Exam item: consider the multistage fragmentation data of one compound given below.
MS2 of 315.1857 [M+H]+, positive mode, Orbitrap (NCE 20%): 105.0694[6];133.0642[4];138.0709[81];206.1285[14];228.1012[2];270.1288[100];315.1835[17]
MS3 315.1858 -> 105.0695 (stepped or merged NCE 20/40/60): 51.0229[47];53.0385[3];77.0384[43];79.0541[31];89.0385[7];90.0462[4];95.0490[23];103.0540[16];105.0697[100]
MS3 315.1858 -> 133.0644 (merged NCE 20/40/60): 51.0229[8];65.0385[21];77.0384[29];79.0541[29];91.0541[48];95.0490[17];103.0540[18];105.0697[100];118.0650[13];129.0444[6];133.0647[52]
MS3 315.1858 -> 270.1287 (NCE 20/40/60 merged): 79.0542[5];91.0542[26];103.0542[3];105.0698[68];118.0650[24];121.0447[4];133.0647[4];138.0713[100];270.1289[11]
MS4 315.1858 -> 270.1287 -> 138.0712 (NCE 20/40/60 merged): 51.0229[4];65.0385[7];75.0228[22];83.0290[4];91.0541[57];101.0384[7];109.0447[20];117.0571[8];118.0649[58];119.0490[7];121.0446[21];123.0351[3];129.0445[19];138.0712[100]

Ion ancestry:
C19H24FN2O+ -(C11H15FN2O)-> C8H9+
C19H24FN2O+ -(C10H15FN2)-> C9H9O+
C19H24FN2O+ -(C2H7N)-> C17H17FNO+ -(C9H8O)-> C8H9FN+
Q: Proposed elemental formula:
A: C19H23FN2O
Q: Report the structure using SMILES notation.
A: CN(C)C(CNC(=O)CCc1ccccc1)c1ccc(F)cc1
